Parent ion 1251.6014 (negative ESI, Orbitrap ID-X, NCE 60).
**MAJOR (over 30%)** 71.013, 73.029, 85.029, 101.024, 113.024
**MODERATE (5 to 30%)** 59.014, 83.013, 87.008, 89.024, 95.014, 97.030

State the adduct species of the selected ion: [M+HCOO]-
Elemental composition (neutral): C58H94O26
Major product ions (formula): 113.024 C5H5O3-; 101.024 C4H5O3-; 85.029 C4H5O2-; 73.029 C3H5O2-; 71.013 C3H3O2-
Compound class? Steroids and steroid derivatives / Steroidal glycosides
Predicted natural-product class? Terpenoids / Steroids / Pregnane steroids
Groups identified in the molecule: ester, alcohol, methoxy, glycoside, steroid-type tetracycle
Any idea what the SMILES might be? CC=C(C)C(=O)OC1C(C)OC(OC2C(C)OC(OC3CCC4(C)C(=CCC5C4CCC4(C)C(C(C)OC6OC(COC7OC(COC8OC(CO)C(O)C(O)C8O)C(O)C(O)C7O)C(O)C(O)C6O)CCC54O)C3)CC2OC)C(O)C1OC
Known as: Hoodigoside L
Anyone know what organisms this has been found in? Hoodia gordonii, Hoodia ruschii, Hoodia macrantha
